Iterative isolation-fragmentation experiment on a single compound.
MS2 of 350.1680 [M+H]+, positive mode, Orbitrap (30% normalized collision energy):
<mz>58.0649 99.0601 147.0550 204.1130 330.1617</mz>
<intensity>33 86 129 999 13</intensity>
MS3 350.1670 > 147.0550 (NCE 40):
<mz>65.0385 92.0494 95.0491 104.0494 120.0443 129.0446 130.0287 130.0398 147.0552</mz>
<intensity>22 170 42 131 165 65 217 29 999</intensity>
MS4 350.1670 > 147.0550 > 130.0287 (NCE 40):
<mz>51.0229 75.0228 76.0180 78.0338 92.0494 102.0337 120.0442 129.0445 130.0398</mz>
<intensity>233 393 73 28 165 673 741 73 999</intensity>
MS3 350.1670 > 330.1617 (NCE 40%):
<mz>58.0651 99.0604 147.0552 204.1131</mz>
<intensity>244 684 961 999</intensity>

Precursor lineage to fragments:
C18H22F2N3O2+ -(C10H15F2NO)-> C8H7N2O+ -(H3N)-> C8H4NO+
C18H22F2N3O2+ -(FH)-> C18H21FN3O2+
Q: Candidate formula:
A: C18H21F2N3O2
Q: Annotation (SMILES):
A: CCN(Cc1nc2ccccc2c(=O)[nH]1)C(=O)C1CCC(F)(F)CC1
